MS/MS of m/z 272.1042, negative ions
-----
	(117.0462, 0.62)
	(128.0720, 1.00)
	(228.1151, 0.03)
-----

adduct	[M-H]-
formula	C14H15N3O3
fragments	128.0720 C6H10NO2-, 117.0462 C7H5N2-
smiles	O=C(O)C1CCCN(C(=O)c2c[nH]c3ncccc23)C1
instrument	Bruker timsTOF Pro 2
collision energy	40 eV
ccs	165.0
